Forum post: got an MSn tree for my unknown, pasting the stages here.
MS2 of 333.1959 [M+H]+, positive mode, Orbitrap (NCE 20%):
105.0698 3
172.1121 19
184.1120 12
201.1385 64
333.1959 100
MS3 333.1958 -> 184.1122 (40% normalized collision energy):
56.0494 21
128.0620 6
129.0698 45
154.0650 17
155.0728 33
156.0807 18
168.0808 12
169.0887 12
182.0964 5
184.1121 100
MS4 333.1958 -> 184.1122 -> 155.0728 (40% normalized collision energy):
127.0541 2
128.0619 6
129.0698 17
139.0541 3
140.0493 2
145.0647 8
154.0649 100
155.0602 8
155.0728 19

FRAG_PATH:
C22H25N2O+ -(C9H11NO)-> C13H14N+ -(C2H5)-> C11H9N+
Q: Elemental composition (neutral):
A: C22H24N2O
Q: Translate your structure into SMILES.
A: CCn1cc2c3c(cccc31)CN(C(=O)Cc1ccccc1C)CC2
Q: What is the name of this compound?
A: 1-(1-ETHYL-1,3,4,6-TETRAHYDRO-5H-AZEPINO[5,4,3-CD]INDOL-5-YL)-2-(2-METHYLPHENYL)-1-ETHANONE
